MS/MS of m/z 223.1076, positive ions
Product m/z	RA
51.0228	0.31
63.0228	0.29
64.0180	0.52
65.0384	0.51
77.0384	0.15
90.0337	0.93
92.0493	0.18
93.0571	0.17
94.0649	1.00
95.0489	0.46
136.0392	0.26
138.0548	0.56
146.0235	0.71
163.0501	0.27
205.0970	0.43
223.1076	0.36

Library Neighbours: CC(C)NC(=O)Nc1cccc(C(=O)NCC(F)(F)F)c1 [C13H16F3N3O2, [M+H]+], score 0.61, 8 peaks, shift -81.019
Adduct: [M+H]+
Neutral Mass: 222.1004
Formula: C11H14N2O3
Name: 3-{[(propan-2-yl)carbamoyl]amino}benzoic acid
Smiles: N(C(=O)Nc1cccc(C(=O)O)c1)C(C)C
Instrument: Orbitrap ID-X, MSn scans merged into one pseudo-MS2
Collision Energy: NCE 20/30/40/60 merged
